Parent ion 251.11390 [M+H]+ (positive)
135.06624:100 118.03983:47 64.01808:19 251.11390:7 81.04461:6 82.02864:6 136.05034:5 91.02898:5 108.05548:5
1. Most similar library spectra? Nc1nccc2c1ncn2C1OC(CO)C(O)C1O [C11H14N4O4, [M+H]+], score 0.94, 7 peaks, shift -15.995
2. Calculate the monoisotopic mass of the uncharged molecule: 250.1066
3. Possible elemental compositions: C11H14N4O3 (+0.1 ppm), C9H16F2N4S (+1.0 ppm), C6H15ClN8O (+3.6 ppm), C8H15FN4O4 (-4.4 ppm); 5 CHNOPSFCl formulas within 5 ppm
4. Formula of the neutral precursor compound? C11H14N4O3
5. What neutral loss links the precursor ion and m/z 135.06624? C5H8O3
6. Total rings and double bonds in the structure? 7
7. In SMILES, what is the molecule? n1cnc2c(ccn2C2CC(O)C(CO)O2)c1N
8. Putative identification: 2'-Deoxytubercidin
9. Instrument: Orbitrap ID-X, MSn scans merged into one pseudo-MS2
10. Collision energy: stepped or merged NCE 20/30/40/60
